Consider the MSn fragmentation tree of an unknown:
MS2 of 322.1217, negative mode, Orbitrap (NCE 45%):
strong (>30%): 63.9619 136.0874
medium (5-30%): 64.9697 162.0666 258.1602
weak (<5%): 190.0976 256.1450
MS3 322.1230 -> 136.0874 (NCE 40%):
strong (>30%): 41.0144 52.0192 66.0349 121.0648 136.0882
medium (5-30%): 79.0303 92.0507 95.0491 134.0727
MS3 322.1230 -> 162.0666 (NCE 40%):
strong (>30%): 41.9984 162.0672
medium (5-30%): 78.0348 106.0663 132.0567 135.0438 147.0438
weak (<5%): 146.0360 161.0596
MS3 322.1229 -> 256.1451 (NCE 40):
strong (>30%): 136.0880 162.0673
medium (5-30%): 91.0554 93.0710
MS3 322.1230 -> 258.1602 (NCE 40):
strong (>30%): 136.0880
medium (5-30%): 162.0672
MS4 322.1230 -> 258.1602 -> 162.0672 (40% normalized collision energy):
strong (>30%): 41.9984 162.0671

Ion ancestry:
C15H20N3O3S- -(C8H10O3S)-> C7H10N3-
C15H20N3O3S- -(C7H12O2S)-> C8H8N3O-
C15H20N3O3S- -(H2O2S)-> C15H18N3O-
C15H20N3O3S- -(O2S)-> C15H20N3O- -(C7H12)-> C8H8N3O-
In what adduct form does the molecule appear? [M-H]-
So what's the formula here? C15H21N3O3S
Predicted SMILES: Cc1c(NC(=O)C2CC23CCS(=O)(=O)CC3)n[nH]c1C1CC1
